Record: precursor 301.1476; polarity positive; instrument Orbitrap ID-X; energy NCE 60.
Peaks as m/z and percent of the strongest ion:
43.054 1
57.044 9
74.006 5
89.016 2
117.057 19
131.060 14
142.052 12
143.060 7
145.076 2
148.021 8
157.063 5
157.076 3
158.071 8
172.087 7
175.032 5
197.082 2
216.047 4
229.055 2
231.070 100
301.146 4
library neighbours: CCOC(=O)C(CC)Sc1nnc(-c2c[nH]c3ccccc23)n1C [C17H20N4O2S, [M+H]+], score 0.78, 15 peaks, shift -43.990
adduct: [M+H]+
formula: C16H20N4S
fragments: 231.070 C11H11N4S+, 216.047 C10H8N4S+, 117.057 C8H7N+
rdbe: 9
groups: thioether, benzene ring, indole
smiles: CC(C)CCSc1nnc(-c2c[nH]c3ccccc23)n1C
